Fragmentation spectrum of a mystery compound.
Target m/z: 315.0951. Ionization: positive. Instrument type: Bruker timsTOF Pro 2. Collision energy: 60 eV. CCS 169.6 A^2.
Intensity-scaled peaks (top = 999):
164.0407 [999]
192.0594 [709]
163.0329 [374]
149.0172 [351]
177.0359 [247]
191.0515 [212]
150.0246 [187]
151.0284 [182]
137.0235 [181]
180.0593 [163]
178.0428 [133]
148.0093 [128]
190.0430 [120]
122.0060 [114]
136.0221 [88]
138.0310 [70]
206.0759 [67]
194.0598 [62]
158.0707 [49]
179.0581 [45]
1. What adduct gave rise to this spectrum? [M+H]+
2. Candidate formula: C12H18N4O2S2
3. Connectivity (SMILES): CCc1cc2c(NCCNS(=O)(=O)CC)ncnc2s1
